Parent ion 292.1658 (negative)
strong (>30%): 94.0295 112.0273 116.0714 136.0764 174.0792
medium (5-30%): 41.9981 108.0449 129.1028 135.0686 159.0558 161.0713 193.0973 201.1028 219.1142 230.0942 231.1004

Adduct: [M-H]-
Proposed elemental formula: C15H23N3O3
Which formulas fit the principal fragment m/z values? 174.0792 C10H10N2O-; 136.0764 C8H10NO-; 112.0273 C4H4N2O2-
What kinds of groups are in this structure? amide; pyridine
Which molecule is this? (2S)-N,3-dimethyl-2-{[2-oxo-6-(propan-2-yl)-1,2-dihydropyridin-3-yl]formamido}butanamide
2D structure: CNC(=O)C(NC(=O)c1ccc(C(C)C)[nH]c1=O)C(C)C
Instrument: Orbitrap ID-X
Which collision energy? NCE 60%
